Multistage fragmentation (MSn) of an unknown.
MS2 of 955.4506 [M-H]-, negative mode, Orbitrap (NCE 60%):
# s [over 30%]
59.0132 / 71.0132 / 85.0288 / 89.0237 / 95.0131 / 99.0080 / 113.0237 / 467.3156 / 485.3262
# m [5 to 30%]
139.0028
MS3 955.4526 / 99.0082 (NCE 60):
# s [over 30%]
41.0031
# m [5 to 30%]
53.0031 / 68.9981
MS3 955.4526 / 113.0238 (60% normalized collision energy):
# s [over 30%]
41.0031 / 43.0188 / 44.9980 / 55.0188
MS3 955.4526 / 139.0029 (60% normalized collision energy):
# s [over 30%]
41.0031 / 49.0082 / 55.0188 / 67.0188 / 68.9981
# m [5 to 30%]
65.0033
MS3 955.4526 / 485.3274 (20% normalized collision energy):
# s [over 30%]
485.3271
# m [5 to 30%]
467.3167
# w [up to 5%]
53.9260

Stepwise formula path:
C47H71O20-, minus C43H68O17 gives C4H3O3-
C47H71O20-, minus C42H66O17 gives C5H5O3-
C47H71O20-, minus C17H26O15 gives C30H45O5-
Formula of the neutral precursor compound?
C47H72O20
Structural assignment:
CC1(C)CCC2(C(=O)OC3OC(CO)C(O)C(O)C3O)CCC3(C)C(=CCC4C5(C)CC(O)C(OC6OC(C(=O)O)C(O)C(OC7OCC(O)C(O)C7O)C6O)C(C)(C=O)C5CCC43C)C2C1
Annotated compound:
Celosin H
